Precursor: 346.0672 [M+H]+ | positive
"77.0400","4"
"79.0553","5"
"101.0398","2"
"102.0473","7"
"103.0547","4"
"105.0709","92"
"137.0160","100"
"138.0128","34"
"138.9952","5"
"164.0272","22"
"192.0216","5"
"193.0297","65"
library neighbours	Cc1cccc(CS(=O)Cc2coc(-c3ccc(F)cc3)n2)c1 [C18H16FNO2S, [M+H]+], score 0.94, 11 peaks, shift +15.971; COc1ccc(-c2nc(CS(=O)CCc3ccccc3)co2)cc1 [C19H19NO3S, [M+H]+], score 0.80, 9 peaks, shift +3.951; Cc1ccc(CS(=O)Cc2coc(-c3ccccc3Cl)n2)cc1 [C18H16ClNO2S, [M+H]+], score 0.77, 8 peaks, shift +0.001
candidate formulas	C15H11N3O7 (+0.6 ppm), C18H16ClNO2S (+2.6 ppm), C12H16Cl2F3N3O (-6.7 ppm), C10H9F2N7O5 (-9.9 ppm); 106 CHNOPSFCl formulas within 10 ppm
formula	C18H16ClNO2S
precursor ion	C18H17ClNO2S+
fragments	192.0216 C10H7ClNO+, 164.0272 C9H7ClN+, 105.0709 C8H9+, 103.0547 C8H7+, 79.0553 C6H7+, 77.0400 C6H5+
diagnostic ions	77.0400 = phenyl
smiles	Cc1cccc(CS(=O)Cc2coc(-c3ccccc3Cl)n2)c1
instrument	Bruker timsTOF Pro 2
collision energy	40 eV
ccs	169.2
